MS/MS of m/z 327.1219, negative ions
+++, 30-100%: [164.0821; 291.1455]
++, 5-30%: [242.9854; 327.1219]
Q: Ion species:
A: [M+Cl]-
Q: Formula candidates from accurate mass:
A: C8H21N8O2P (0.0 ppm), C9H21ClN8O (-0.6 ppm), C13H24O7 (+1.0 ppm), C12H22F2N4S (-2.8 ppm), C14H20N4O3 (-3.6 ppm); 9 CHNOPSFCl formulas within 5 ppm
Q: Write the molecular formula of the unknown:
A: C14H20N4O3
Q: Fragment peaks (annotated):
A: 291.1455 C14H19N4O3-
Q: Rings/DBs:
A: 7
Q: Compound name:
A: N,N-dimethyl-4-{[(3-methyloxolan-3-yl)carbamoyl]amino}pyridine-2-carboxamide
Q: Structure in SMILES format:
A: CN(C)C(=O)c1cc(NC(=O)NC2(C)CCOC2)ccn1
Q: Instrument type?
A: Orbitrap ID-X
Q: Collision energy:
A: NCE 20%
